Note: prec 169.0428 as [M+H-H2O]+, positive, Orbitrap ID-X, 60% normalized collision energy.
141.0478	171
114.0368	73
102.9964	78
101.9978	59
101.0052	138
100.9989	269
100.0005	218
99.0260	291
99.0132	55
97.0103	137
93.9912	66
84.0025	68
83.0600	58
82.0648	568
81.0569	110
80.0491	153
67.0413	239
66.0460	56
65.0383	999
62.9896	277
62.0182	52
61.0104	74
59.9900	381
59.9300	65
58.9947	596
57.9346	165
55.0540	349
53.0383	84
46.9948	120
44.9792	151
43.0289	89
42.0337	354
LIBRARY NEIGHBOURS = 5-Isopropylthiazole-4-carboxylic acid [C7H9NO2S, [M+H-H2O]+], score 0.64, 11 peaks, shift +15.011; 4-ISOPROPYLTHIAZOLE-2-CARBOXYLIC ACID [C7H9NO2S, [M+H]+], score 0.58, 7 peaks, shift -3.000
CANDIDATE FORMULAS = C6H12ClFO3 (+1.0 ppm), C7H10N2O2S (-1.1 ppm), C15H6 (-4.6 ppm), C4H8F2N2O4 (+4.7 ppm); 7 CHNOPSFCl formulas within 5 ppm
FORMULA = C7H10N2O2S
FRAGMENTS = 141.0478 C6H9N2S+; 114.0368 C5H8NS+
GROUPS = carboxylic acid, thiazole
SMILES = CC(C)c1sc(N)nc1C(=O)O
